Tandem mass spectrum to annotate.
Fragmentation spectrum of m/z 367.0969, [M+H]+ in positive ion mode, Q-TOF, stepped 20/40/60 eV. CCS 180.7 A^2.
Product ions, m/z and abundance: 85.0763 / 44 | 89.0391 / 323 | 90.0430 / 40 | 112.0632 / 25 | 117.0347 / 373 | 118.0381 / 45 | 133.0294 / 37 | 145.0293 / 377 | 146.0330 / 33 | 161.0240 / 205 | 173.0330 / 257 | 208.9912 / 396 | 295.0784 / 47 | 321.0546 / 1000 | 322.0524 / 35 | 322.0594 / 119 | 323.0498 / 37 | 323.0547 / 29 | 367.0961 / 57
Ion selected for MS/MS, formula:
C16H19N2O6S+
Assign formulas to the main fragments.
321.0546 C14H13N2O5S+; 208.9912 C9H5O4S+; 145.0293 C9H5O2+; 117.0347 C8H5O+; 85.0763 C4H9N2+
Assignment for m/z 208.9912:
C9H5O4S+
Q: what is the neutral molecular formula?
C16H18N2O6S
Rings/DBs:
9
Which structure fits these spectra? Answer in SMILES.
CCOC(=O)N1CCN(S(=O)(=O)c2ccc3oc(=O)ccc3c2)CC1
